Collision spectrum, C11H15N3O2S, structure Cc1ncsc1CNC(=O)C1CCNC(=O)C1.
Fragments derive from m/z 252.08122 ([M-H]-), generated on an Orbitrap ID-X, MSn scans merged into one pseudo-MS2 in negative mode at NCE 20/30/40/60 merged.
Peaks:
41.99831	100	CNO-
252.08129	87	C11H14N3O2S-
141.06673	76	C6H9N2O2-
70.99579	62
98.00661	20	C4H4NS-
57.97518	14
225.07008	9	C10H13N2O2S-
153.06687	8	C7H9N2O2-
96.04534	8	C5H6NO-
100.02265	8	C4H6NS-
123.05627	7	C6H7N2O-
96.00873	4	C4H2NO2-
